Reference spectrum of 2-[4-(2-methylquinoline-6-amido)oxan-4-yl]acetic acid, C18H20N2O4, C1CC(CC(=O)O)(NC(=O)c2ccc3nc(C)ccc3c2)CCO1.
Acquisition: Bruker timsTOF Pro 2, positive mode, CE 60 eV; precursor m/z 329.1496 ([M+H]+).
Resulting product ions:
• 77.039 3.1
• 103.055 4.7
• 115.055 7.3
• 128.050 15.0
• 142.066 31.0
• 143.073 54.7
• 144.081 72.6
• 169.076 25.6
• 171.058 2.4
• 186.089 7.4
• 187.087 100.0
• 239.118 9.5
